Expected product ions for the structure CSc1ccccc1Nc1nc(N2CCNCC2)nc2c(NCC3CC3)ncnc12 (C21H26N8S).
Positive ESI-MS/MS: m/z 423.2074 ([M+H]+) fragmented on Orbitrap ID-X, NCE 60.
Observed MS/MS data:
dominant | 55.054,278.115,252.099
intermediate | 326.118,266.115,70.065,300.103,312.103,292.131,304.131,332.162,321.157,269.061,177.088,53.038
minor | 264.100
